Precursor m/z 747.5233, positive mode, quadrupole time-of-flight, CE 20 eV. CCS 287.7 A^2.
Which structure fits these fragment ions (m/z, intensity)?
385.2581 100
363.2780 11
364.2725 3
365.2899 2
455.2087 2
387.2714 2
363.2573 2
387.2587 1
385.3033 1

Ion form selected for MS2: [2M+Na]+
Anyone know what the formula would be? C20H34N4O2
